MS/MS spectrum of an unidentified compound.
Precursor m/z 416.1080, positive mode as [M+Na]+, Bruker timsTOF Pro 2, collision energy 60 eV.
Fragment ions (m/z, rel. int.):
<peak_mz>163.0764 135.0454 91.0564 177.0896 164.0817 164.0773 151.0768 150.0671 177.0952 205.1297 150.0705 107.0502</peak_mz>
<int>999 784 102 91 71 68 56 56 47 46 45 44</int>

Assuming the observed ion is [M+Na]+, M is 416.1080 - 22.9892 = 393.1188 Da.
formula_candidates=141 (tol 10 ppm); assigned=C18H23N3O3S2; error=+1.8 ppm; rdbe=9
Interpretation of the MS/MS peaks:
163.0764 C10H11O2+, loss of C8H12N3NaOS2
151.0768 C9H11O2+, loss of C9H12N3NaOS2
135.0454 C8H7O2+, loss of C10H16N3NaOS2
107.0502 C7H7O+, loss of C11H16N3NaO2S2
Here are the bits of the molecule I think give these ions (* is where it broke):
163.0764 *C(*)c1ccc2c(c1)OCCCO2
151.0768 *c1ccc2c(c1)OCCCO2
We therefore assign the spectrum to Cc1nnc(SCC(=O)NC(c2ccc3c(c2)OCCCO3)C(C)C)s1, a compound of formula C18H23N3O3S2.
